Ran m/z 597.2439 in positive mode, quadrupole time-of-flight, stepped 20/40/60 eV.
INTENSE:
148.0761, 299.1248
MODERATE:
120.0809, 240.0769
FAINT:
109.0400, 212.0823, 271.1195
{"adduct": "[2M+H]+", "formula": "C14H14N6O2", "smiles": "CNC(=O)c1ccc(Cn2nnc3c(cnn3C)c2=O)cc1", "name": "N-methyl-4-({7-methyl-4-oxo-3H,4H,7H-pyrazolo[3,4-d][1,2,3]triazin-3-yl}methyl)benzamide"}
